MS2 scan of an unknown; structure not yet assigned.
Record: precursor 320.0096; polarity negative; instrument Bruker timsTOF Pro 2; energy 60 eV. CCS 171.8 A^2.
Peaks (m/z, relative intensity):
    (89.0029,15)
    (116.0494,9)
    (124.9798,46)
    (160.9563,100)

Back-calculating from [M-H]-, 320.0096 + 1.0073 yields a neutral mass of 321.0169 Da.
Accurate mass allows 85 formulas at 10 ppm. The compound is C12H13Cl2NO5 (-0.6 ppm, 6 rings plus double bonds).
Peak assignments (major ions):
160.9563 C6H3Cl2O-, loss of C6H9NO4
124.9798 C6H2ClO-, loss of C6H10ClNO4
89.0029 C6HO-, loss of C6H11Cl2NO4
These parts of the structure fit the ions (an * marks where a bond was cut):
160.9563 *Oc1ccc(Cl)cc1Cl
Assigned: 2-[2-(2,4-dichlorophenoxy)acetamido]-3-methoxypropanoic acid / C12H13Cl2NO5 / COCC(NC(=O)COc1ccc(Cl)cc1Cl)C(=O)O
